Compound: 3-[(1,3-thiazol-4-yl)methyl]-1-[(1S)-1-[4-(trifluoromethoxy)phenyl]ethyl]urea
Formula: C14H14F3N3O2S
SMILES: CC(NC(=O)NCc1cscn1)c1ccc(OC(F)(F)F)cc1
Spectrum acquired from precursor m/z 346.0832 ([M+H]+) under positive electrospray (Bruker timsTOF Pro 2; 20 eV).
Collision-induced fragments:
(189.053 19%), (158.039 5%), (141.012 2%), (117.029 5%), (115.033 100%), (98.006 23%)
